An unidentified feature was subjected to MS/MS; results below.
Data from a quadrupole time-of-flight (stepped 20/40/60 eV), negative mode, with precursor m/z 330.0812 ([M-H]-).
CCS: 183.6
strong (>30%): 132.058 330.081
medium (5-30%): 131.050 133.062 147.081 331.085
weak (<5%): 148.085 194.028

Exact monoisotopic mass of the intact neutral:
331.0878
The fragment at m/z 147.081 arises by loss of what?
C7H5NO3S
Molecular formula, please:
C17H17NO4S
Rings/DBs:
10
What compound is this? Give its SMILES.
COc1ccc(C2C(C(=O)O)CC(=O)N2Cc2ccsc2)cc1
